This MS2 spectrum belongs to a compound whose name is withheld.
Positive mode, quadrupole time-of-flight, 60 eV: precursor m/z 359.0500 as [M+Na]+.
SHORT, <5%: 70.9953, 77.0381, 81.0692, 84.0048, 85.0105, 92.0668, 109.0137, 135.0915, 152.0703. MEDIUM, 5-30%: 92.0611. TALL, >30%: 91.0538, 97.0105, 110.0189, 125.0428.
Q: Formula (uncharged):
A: C15H16N2O3S2
Q: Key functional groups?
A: sulfonamide; benzene ring; thiophene
Q: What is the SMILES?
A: n1oc2ccccc2c1CS(=O)(=O)NCc1sccc1CC
